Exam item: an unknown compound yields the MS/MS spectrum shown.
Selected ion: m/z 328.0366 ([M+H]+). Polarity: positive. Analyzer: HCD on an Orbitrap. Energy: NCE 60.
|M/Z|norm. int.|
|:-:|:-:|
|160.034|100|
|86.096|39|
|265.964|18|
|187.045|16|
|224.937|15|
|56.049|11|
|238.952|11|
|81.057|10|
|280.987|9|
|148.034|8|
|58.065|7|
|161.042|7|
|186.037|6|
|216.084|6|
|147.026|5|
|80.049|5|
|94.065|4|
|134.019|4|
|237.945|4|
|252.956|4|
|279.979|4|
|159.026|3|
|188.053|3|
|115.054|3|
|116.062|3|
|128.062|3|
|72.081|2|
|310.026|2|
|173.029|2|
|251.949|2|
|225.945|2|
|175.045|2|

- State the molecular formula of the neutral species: C14H18BrNOS
- Output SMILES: CCN(CC)CC(O)c1cc2cc(Br)ccc2s1
